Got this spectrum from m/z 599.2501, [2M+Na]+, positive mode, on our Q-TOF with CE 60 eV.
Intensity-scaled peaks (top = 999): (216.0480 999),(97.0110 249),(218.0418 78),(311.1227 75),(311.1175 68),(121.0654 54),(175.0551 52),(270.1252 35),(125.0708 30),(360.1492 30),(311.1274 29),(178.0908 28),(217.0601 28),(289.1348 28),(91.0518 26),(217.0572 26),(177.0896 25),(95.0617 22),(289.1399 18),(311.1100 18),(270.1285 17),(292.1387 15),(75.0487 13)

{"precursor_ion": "C32H40N4NaO2S2+", "fragments": "216.0480 C12H10NOS+; 97.0110 C5H5S+", "formula": "C16H20N2OS", "smiles": "CCN(CC)C(=O)c1ccc(NCc2cccs2)cc1"}
